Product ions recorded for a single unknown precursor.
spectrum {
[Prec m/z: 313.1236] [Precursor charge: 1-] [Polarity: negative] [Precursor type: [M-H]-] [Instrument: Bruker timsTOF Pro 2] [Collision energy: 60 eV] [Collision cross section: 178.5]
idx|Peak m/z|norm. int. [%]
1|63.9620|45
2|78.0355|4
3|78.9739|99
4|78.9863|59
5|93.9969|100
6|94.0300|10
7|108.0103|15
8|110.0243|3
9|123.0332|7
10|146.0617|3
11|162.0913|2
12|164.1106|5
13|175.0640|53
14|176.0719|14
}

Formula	C14H22N2O4S
Smiles	C1(C)(C)CN(C(=O)c2ccc(CNS(C)(=O)=O)o2)C1(C)C
Name	N-{[5-(2,2,3,3-tetramethylazetidine-1-carbonyl)furan-2-yl]methyl}methanesulfonamide
